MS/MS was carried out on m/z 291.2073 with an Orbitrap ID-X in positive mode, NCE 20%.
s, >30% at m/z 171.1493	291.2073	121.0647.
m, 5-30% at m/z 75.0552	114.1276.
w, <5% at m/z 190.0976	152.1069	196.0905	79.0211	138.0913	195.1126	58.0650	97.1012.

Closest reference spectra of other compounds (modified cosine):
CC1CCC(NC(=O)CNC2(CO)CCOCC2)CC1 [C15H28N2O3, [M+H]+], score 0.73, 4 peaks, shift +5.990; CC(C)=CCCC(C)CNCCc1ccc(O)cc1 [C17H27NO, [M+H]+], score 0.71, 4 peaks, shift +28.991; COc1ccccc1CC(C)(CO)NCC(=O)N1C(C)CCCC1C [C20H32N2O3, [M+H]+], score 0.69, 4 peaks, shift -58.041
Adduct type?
[M+H]+
Neutral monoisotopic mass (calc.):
290.1994
What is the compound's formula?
C17H26N2O2
MS2 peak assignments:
171.1493 C9H19N2O+, 152.1069 C9H14NO+, 121.0647 C8H9O+, 114.1276 C7H16N+, 75.0552 C2H7N2O+
In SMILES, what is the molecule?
O=C(NC1CCCCCC1)N(C)C(C)c1cccc(O)c1
